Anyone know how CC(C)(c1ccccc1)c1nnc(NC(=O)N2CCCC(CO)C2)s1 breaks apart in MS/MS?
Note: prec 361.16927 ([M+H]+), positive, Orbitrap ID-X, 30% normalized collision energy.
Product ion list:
116.10657 (100) [C6H14NO+]; 246.06958 (51) [C12H12N3OS+]; 142.08589 (19) [C7H12NO2+]; 98.09601 (10) [C6H12N+]; 220.09041 (10) [C11H14N3S+]; 88.03886 (8); 361.17004 (2) [C18H25N4O2S+]
